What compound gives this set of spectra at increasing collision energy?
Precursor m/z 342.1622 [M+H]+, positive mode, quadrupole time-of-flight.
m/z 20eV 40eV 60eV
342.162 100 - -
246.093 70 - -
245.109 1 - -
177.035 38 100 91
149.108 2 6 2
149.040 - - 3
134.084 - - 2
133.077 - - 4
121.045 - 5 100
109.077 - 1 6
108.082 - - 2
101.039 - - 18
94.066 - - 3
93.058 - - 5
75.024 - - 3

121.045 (C8H6F+) becomes the base peak at high energy, while 342.162 (C19H21FN3O2+) holds that role at low energy.
What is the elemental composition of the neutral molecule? C19H20FN3O2. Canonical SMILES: n1[nH]c(C)c(C2CCCN2C(=O)c2cc3c(C)ccc(F)c3o2)c1C.
